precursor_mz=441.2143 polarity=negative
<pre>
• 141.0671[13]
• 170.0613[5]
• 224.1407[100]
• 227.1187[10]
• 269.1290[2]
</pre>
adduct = [M+HCOO]-
formula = C22H28N4O3
smiles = O=C(NCCN(C(=O)Cn1cc(C)c2ccccc21)C1CC1)C1CCC(=O)N1C
instrument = Bruker timsTOF Pro 2
collision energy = 40 eV
ccs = 209.2
